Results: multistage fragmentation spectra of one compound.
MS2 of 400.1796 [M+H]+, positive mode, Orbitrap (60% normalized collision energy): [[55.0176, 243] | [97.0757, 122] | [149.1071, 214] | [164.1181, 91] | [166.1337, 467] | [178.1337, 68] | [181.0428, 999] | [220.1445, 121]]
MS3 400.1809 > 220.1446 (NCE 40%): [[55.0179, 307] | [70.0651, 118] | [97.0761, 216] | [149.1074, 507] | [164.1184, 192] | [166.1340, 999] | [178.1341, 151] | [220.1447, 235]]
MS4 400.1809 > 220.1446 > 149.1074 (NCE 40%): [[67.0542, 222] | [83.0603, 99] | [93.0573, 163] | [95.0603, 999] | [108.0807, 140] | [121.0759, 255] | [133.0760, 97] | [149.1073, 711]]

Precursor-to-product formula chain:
C20H26N5O2S+ -(C8H8N2OS)-> C12H18N3O+ -(C3H5NO)-> C9H13N2+
Predicted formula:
C20H25N5O2S
Structure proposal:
Cc1cc(C2CCCN(C(=O)CCn3cnc4sc(C)c(C)c4c3=O)C2)n[nH]1
